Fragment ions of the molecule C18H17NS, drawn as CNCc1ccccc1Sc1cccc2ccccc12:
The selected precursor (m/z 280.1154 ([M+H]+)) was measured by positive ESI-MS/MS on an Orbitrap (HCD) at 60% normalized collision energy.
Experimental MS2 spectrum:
115.054 : 0.38
121.011 : 0.08 <C7H5S+>
147.026 : 0.04
171.027 : 0.12
215.086 : 0.81
216.094 : 0.40
234.050 : 0.15 <C16H10S+>
247.058 : 1.00 <C17H11S+>
